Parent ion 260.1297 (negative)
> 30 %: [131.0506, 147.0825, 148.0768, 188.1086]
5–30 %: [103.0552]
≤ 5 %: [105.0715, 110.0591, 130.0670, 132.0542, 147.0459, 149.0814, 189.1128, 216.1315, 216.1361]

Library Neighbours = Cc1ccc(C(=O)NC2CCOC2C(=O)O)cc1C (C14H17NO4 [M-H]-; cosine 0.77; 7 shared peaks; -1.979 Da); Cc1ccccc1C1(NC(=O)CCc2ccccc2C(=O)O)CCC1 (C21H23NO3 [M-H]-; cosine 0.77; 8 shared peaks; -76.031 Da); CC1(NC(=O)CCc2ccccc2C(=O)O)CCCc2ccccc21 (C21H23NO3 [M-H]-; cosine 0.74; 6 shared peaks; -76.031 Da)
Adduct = [M-H]-
Formula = C15H19NO3
Fragments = 188.1086 C12H14NO-; 148.0768 C9H10NO-; 131.0506 C9H7O-; 105.0715 C8H9-; 103.0552 C8H7-
Smiles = CC1(NC(=O)CCc2ccc(C(=O)O)cc2)CCC1
Instrument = Bruker timsTOF Pro 2
Collision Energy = 40 eV
Ccs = 170.2
